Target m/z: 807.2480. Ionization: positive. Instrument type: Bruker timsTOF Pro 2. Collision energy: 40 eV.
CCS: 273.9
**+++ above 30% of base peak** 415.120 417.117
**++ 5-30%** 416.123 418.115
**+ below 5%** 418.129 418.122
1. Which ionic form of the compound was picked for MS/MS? [2M+Na]+
2. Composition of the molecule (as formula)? C23H21ClN2O2
